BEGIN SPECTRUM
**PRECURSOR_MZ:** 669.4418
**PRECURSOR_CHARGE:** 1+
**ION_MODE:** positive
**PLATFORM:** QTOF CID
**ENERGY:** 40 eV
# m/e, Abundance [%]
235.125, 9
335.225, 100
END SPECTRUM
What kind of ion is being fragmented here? [2M+H]+. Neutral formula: C18H27FN4O. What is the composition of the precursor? C36H55F2N8O2+. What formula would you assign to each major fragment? 335.225 C18H28FN4O+.
